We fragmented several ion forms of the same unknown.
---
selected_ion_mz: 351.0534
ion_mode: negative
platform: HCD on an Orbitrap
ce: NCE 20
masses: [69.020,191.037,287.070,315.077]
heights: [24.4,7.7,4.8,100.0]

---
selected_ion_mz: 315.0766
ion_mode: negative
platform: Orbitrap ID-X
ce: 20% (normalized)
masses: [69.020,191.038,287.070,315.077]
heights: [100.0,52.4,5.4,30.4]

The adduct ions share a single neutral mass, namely 316.0840 from 351.0534 as [M+Cl]-; 316.0839 from 315.0766 as [M-H]-.
1. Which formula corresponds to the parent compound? C14H13ClN6O
2. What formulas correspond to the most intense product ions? from the [M+Cl]- precursor, 315.077 C14H12ClN6O-, 191.037 C10H8ClN2-, 69.020 CHN4-
3. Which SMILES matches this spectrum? Clc1ccc(-n2cccc2)cc1NC(=O)CCn1cnnn1
